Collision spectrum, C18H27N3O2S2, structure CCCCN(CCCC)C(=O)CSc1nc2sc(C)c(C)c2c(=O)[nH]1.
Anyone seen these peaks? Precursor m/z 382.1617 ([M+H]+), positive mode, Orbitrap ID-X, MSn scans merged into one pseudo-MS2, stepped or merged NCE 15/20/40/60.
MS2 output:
41.0386:61[C3H5+] 44.9793:32[CHS+] 53.0385:26[C4H5+] 57.0698:137[C4H9+] 58.9949:58[C2H3S+] 65.0385:60[C5H5+] 67.0541:35[C5H7+] 74.0963:95[C4H12N+] 77.0385:31 92.0494:24[C6H6N+] 94.0650:40[C6H8N+] 104.0494:34 111.0262:74 130.1589:747[C8H20N+] 138.0371:103[C7H8NS+] 166.0321:999 184.0427:225 225.0152:166[C9H9N2OS2+] 253.0100:993[C10H9N2O2S2+] 382.1610:73[C18H28N3O2S2+]
